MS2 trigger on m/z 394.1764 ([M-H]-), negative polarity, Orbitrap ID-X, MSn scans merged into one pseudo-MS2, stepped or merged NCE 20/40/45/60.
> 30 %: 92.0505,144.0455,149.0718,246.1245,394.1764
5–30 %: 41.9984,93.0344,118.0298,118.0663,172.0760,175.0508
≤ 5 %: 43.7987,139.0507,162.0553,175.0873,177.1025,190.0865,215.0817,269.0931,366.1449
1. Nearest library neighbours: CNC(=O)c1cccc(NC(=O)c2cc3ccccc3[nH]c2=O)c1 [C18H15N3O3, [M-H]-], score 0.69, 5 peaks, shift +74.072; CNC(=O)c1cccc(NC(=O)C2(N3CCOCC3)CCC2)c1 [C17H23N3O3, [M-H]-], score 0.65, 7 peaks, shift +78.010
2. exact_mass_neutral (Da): 395.1845
3. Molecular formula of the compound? C22H25N3O4
4. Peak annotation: 246.1245 C13H16N3O2-; 175.0508 C9H7N2O2-; 172.0760 C11H10NO-; 149.0718 C8H9N2O-; 144.0455 C9H6NO-; 118.0298 C7H4NO-; 92.0505 C6H6N-; 41.9984 CNO-
5. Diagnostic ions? 41.9984 = cyanate
6. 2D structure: CCOc1ccccc1C(=O)N1CCCC1C(=O)Nc1cccc(C(=O)NC)c1
